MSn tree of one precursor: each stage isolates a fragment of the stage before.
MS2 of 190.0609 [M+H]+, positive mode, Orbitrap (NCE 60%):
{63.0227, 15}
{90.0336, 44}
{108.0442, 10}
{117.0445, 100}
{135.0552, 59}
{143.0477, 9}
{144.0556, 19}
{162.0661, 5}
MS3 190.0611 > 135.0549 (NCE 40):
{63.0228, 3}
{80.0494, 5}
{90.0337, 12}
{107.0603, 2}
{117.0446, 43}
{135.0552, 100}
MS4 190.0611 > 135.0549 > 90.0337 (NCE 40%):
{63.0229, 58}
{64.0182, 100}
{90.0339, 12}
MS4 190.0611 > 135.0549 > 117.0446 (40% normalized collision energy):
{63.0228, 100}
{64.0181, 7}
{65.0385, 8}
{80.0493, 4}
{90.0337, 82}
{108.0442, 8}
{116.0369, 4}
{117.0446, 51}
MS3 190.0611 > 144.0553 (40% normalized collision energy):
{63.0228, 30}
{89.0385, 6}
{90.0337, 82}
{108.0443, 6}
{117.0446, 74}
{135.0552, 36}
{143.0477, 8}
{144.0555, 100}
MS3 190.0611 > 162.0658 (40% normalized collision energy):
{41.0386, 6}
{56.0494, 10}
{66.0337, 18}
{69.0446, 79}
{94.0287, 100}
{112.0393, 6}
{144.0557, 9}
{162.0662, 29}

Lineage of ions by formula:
C9H8N3O2+ -(C2HNO)-> C7H7N2O+ -(CH3NO)-> C6H4N+
C9H8N3O2+ -(C2HNO)-> C7H7N2O+ -(H2O)-> C7H5N2+
C9H8N3O2+ -(CH2O2)-> C8H6N3+
C9H8N3O2+ -(CO)-> C8H8N3O+
formula: C9H7N3O2
smiles: O=C(O)c1cccc(-n2cccn2)n1
